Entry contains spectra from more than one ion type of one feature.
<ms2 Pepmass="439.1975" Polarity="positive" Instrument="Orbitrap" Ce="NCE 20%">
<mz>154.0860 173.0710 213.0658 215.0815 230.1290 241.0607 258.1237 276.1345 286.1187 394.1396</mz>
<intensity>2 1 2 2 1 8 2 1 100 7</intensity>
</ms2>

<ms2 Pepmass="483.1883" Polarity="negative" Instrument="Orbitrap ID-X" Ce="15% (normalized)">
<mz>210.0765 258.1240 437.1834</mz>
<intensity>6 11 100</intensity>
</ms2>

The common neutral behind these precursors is 438.1902 from 439.1975 as [M+H]+, 438.1901 from 483.1883 as [M+HCOO]-.
1. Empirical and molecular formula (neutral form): C23H26N4O5
2. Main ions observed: from the [M+HCOO]- precursor, 437.1834 C23H25N4O5-; 258.1240 C14H16N3O2-
3. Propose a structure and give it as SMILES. CCNC(=O)CCc1nc2ccccc2n(CC(=O)Nc2cc(OC)cc(OC)c2)c1=O
4. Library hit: 3-(4-{[(3,5-DIMETHOXYPHENYL)CARBAMOYL]METHYL}-3-OXO-3,4-DIHYDROQUINOXALIN-2-YL)-N-ETHYLPROPANAMIDE
